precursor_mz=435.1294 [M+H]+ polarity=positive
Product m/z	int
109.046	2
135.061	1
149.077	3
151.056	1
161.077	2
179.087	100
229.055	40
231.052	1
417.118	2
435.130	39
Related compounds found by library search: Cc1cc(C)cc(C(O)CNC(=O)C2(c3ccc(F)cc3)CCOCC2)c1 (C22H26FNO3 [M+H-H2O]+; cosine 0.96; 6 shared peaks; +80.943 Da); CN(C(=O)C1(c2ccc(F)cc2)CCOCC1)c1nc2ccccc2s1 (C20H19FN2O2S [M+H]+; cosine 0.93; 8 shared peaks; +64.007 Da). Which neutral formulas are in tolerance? C16H29Cl2FN2O4S (+2.8 ppm), C22H21ClF2N2O3 (+2.9 ppm), C10H21ClF6N8S (+4.3 ppm), C11H21ClF2N8O6 (-4.5 ppm), C13H21ClFN10O2P (-8.7 ppm); 262 CHNOPSFCl formulas within 10 ppm. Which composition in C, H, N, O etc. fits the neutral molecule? C22H21ClF2N2O3. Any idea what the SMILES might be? O=C1C(NC(=O)C2(c3ccc(F)cc3)CCOCC2)CCN1c1ccc(Cl)c(F)c1. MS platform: Bruker timsTOF Pro 2. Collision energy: 20 eV. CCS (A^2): 203.0.
